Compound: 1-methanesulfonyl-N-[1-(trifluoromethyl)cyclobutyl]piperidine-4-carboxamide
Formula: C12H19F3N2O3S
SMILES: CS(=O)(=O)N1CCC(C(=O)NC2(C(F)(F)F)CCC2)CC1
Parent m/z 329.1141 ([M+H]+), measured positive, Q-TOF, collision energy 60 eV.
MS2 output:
above 30% of base peak | 84.082 [C5H10N+]
5-30% | 174.072 [C8H10F2NO+] / 108.012 [C2H6NO2S+] / 83.074 [C5H9N+] / 82.066 [C5H8N+]
below 5% | 164.067 [C7H9F3N+] / 153.042 / 148.040 / 120.061 [C5H8F2N+] / 103.042 [C7H5N+] / 103.037 / 98.096 [C6H12N+] / 92.032 / 84.045 [C4H6NO+] / 78.986 [CH3O2S+] / 77.039 [C6H5+]
